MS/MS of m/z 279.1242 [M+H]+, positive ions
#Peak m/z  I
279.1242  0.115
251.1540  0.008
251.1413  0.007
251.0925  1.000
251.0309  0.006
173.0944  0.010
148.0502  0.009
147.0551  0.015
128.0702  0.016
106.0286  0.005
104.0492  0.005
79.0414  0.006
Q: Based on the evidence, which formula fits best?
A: C16H14N4O
Q: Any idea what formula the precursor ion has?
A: C16H15N4O+
Q: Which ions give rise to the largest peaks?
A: 251.0925 C14H11N4O+
Q: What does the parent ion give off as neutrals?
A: C2H4 (ethylene) to 251.0925
Q: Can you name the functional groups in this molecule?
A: pyridine
Q: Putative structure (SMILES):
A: c1cc(-c2nc(C3(c4ccncc4)CCC3)no2)ccn1
Q: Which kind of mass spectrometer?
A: Orbitrap ID-X
Q: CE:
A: NCE 30%
